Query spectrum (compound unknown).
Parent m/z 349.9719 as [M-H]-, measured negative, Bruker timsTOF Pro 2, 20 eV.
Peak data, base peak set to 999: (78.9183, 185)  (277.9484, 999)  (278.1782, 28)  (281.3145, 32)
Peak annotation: 277.9484 C8H9BrNO3S-; 78.9183 Br-
What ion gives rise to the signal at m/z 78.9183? Br-
Diagnostic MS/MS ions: 78.9183 = bromide
Identify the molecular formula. C11H14BrNO5S
Calculate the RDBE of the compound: 5
Structure, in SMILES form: COc1ccc(S(=O)(=O)N(C)CCC(=O)O)c(Br)c1
